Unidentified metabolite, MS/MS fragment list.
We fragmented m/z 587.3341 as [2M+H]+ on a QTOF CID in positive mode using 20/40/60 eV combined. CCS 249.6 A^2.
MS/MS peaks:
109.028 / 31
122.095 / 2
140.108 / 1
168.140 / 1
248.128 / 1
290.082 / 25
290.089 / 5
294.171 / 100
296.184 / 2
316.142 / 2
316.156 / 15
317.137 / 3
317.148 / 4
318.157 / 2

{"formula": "C16H23NO4", "smiles": "CCOC1CC(O)C12CCN(C(=O)c1ccoc1C)CC2", "name": "3-ethoxy-7-(2-methylfuran-3-carbonyl)-7-azaspiro[3.5]nonan-1-ol"}
